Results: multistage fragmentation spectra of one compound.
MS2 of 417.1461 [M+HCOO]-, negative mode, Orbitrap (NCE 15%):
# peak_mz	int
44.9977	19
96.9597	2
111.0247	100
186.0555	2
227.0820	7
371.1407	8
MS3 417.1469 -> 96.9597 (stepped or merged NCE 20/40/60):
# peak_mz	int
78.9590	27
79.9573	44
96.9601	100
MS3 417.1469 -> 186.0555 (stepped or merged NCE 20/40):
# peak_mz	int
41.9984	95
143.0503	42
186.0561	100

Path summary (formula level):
C21H22FN2O6- -(C10H14FNO4)-> C11H8NO2-
Question: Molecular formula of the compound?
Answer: C20H21FN2O4
Question: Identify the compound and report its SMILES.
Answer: C1C(Oc2ccccc2F)CN(C(=O)Nc2cccc(C)c2)C1C(=O)OC
